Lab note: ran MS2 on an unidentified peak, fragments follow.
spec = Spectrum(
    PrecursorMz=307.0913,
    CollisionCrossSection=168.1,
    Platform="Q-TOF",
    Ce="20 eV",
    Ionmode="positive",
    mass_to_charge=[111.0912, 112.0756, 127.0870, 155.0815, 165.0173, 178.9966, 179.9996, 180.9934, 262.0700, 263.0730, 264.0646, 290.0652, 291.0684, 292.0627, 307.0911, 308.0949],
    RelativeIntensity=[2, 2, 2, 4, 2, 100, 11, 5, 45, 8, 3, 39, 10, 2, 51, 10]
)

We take [M+H]+, so the intact neutral weighs 307.0913 - 1.0073 = 306.0840 Da.
Of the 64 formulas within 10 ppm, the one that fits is C15H15FN2O2S (+0.6 ppm, RDBE 9).
Working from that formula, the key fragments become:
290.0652 C15H13FNO2S+, loss of ammonia (H3N)
262.0700 C14H13FNOS+, loss of formamide (or NH3 + CO) (CH3NO)
178.9966 C9H4FOS+, loss of C6H12N2O
155.0815 C7H11N2O2+, loss of C8H5FS
Possible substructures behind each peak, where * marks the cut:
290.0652 *C(=O)C1CCN(C(=O)c2cc3c(F)cccc3s2)CC1
262.0700 *C1CCN(C(=O)c2cc3c(F)cccc3s2)CC1
178.9966 *C(=O)c1cc2c(F)cccc2s1
155.0815 *C(=O)N1CCC(C(N)=O)CC1
Best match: NC(=O)C1CCN(C(=O)c2cc3c(F)cccc3s2)CC1 [C15H15FN2O2S]
